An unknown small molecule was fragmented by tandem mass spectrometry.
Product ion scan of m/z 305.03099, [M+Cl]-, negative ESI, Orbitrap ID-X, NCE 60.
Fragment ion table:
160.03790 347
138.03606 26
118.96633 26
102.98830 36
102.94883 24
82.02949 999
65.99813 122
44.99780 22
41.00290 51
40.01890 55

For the [M+Cl]- case the neutral comes to 305.03099 - 34.9694 = 270.0616 Da.
formula_candidates=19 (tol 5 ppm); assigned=C12H9F3N2O2; error=-0.1 ppm; rdbe=8
Fragment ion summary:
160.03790 C7H5F3N-, loss of C5H4ClNO2
82.02949 C4H4NO-, loss of C8H5ClF3NO
65.99813 C3NO-, loss of C9H9ClF3NO
40.01890 C2H2N-, loss of C10H7ClF3NO2
Fragment-to-structure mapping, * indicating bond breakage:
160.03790 *Nc1ccc(C(F)(F)F)cc1
82.02949 *c1cnoc1C
65.99813 *c1cnoc1*
Identified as leflunomide (C12H9F3N2O2); SMILES: C(=O)(Nc1ccc(C(F)(F)F)cc1)c1cnoc1C
Class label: Anilides
